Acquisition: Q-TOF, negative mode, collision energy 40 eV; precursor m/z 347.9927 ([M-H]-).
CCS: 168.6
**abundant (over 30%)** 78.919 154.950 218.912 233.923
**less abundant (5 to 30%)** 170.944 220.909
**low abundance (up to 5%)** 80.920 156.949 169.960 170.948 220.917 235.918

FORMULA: C12H16BrNO4S
SMILES: CCC(C)C(NS(=O)(=O)c1ccc(Br)cc1)C(=O)O
